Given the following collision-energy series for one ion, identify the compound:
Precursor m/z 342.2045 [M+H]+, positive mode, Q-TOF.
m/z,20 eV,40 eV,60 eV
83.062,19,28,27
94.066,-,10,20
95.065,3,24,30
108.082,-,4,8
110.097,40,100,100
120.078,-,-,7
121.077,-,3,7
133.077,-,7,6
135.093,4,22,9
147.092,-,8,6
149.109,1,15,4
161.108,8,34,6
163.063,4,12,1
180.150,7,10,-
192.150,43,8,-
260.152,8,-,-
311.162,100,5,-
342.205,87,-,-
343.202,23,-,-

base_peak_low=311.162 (C16H19N6O+); base_peak_high=110.097 (C7H12N+)
Anyone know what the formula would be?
C17H23N7O
Suggested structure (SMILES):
Cc1noc2ncnc(NCC3CCCN(C)C3c3cncn3C)c12
